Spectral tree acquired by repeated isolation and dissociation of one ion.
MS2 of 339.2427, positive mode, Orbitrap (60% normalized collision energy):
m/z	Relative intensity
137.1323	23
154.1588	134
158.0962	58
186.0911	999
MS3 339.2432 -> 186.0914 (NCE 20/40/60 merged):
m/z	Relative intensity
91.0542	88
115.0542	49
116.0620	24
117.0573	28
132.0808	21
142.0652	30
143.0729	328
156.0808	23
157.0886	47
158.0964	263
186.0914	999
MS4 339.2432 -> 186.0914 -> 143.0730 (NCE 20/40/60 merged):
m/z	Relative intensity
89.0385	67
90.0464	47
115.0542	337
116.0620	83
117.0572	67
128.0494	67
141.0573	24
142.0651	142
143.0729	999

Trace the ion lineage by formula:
C22H31N2O+ -(C10H19N)-> C12H12NO+ -(C2H3O)-> C10H9N+
Adduct: [M+H]+
Formula: C22H30N2O
Smiles: Cc1[nH]c2c(C)cccc2c(=O)c1CN1CC2(C)CC1CC(C)(C)C2
